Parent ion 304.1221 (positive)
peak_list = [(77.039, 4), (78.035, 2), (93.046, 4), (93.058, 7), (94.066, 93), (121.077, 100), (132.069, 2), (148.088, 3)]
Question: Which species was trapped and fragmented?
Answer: [M+H]+
Question: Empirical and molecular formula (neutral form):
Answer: C16H18ClN3O
Question: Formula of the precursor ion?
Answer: C16H19ClN3O+
Question: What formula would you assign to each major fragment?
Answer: 121.077 C7H9N2+, 93.058 C6H7N+, 77.039 C6H5+
Question: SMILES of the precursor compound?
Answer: COc1ccc(CN2CCc3nccc(N)c3C2)cc1Cl
Question: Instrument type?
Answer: Bruker timsTOF Pro 2
Question: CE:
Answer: 60 eV
Question: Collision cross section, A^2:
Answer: 176.3
